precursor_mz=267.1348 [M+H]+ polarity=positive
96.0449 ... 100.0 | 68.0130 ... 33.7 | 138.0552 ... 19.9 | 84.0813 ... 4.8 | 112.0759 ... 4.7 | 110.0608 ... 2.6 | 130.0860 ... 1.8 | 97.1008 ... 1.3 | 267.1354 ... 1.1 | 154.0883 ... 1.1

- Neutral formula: C13H18N2O4
- Which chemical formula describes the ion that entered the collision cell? C13H19N2O4+
- Signature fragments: 84.0813 = tetrahydropyridinium (piperidine type)
- What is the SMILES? CCc1noc(C)c1C(=O)N1CCC(C(=O)O)CC1
- So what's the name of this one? 1-(3-ethyl-5-methyl-1,2-oxazole-4-carbonyl)piperidine-4-carboxylic acid
- MS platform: Bruker timsTOF Pro 2
- CE: 40 eV
